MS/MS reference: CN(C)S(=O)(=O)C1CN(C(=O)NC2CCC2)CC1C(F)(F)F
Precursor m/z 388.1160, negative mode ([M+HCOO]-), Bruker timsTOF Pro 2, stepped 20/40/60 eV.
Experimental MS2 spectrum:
m/z=108.0127, I=1000 <C2H6NO2S->; m/z=213.0849, I=23 <C10H11F2N2O->; m/z=216.0302, I=30; m/z=233.0905, I=159 <C10H12F3N2O->; m/z=342.1102, I=588 <C12H19F3N3O3S->; m/z=343.1094, I=41; m/z=388.1154, I=84
